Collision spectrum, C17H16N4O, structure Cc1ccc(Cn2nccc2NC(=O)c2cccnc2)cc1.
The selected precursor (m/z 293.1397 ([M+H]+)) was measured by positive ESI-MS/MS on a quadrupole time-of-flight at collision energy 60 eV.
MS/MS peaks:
187.0628	3	C9H7N4O+
105.0702	100	C8H9+
103.0546	35	C8H7+
79.0542	45	C6H7+
79.0419	27	C5H5N+
77.0387	63	C6H5+
Collision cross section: 172.3
